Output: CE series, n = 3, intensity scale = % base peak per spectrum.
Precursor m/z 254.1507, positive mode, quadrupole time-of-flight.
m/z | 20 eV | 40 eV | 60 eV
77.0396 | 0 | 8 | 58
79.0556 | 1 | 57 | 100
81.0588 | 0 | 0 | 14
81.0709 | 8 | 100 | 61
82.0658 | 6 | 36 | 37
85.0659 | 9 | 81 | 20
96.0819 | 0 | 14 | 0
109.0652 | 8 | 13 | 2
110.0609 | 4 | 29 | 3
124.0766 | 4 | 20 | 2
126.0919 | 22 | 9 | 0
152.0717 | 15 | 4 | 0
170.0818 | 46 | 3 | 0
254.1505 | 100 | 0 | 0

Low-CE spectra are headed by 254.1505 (C12H20N3O3+); high-CE spectra are headed by 79.0556 (C6H7+).
1. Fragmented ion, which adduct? [M+H]+
2. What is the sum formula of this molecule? C12H19N3O3
3. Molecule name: rac-2-[(3R,4R)-4-methyl-1-[3-(propan-2-yl)-1,2,4-oxadiazol-5-yl]pyrrolidin-3-yl]acetic acid
4. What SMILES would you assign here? CC(C)c1noc(N2CC(C)C(CC(=O)O)C2)n1
